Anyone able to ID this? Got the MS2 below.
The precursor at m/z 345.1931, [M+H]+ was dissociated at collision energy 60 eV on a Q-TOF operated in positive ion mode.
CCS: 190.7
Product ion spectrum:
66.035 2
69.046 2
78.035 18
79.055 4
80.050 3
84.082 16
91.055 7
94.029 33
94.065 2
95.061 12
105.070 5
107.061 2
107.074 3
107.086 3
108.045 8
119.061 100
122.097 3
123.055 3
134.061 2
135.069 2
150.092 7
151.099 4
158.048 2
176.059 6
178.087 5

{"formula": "C18H24N4O3", "groups": "amide; methoxy; pyridine; pyrrolidine; imidazole", "smiles": "COC1CC(c2ncc[nH]2)N(C(=O)c2cc(O)nc(CC(C)C)c2)C1"}
